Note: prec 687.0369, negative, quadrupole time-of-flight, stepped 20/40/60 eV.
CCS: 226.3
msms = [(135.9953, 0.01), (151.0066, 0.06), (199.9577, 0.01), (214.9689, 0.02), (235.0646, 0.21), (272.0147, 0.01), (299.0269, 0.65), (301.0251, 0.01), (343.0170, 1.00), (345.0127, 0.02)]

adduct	[2M-H]-
formula	C13H13ClN2O5S
smiles	COC1(C(=O)O)CCN(S(=O)(=O)c2cc(Cl)ccc2C#N)C1
